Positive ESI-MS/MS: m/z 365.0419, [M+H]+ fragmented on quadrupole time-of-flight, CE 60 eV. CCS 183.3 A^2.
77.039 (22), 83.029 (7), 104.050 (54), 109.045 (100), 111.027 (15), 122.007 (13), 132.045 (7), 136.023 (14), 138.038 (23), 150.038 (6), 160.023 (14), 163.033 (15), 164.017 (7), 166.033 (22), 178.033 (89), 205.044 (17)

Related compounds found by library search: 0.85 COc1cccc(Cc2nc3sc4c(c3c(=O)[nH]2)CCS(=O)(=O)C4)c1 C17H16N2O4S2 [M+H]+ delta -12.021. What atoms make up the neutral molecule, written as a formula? C16H13FN2O3S2. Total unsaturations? 11. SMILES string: O=c1[nH]c(Cc2ccccc2F)nc2sc3c(c12)CCS(=O)(=O)C3.
